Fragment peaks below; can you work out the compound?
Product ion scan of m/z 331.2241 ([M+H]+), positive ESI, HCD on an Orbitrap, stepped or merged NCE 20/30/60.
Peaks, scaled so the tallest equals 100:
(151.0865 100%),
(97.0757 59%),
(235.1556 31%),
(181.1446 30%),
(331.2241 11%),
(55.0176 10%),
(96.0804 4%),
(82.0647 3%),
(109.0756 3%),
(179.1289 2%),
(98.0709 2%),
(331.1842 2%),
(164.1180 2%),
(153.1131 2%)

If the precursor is [M+H]+, then M = 331.2241 - 1.0073 = 330.2168 Da.
The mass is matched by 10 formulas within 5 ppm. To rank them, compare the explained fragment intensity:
C17H26N6O 0.0 ppm, 100%
C14H27FN6O2 -3.4 ppm, 87%
C15H31N4O2P -5.0 ppm, 87%
C9H28ClFN10 -0.8 ppm, 53%
Selected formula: C17H26N6O (error 0.0 ppm, RDBE 8).
What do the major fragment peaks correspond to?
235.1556 C12H19N4O+, loss of C5H8N2
181.1446 C9H17N4+, loss of C8H10N2O
151.0865 C8H11N2O+, loss of C9H16N4
97.0757 C5H9N2+, loss of C12H18N4O
96.0804 C6H10N+, loss of C11H17N5O
55.0176 C3H3O+, loss of C14H24N6
These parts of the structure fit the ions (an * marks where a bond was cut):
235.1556 *CCC(=O)N1CCC(c2nncn2CC)CC1
181.1446 *N1CCC(c2nncn2CC)CC1
151.0865 *C(=O)CCn1nc(C)cc1C
97.0757 *n1nc(C)cc1C
Answer: 3-(3,5-DIMETHYL-1H-PYRAZOL-1-YL)-1-[4-(4-ETHYL-4H-1,2,4-TRIAZOL-3-YL)PIPERIDIN-1-YL]PROPAN-1-ONE; C17H26N6O; CCn1cnnc1C1CCN(C(=O)CCn2nc(C)cc2C)CC1
